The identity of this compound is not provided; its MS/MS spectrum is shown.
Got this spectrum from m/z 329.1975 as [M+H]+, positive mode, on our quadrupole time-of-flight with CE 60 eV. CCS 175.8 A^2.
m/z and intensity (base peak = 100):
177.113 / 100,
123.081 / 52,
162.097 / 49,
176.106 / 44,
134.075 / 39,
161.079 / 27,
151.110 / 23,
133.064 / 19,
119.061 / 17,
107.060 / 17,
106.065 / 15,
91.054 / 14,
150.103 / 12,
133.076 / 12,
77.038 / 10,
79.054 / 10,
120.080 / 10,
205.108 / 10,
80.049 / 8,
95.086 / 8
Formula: C18H24N4O2
Smiles: Cc1cc(C(C)C(=O)N2CCc3nnc(N(C)C)cc3C2)c(C)o1
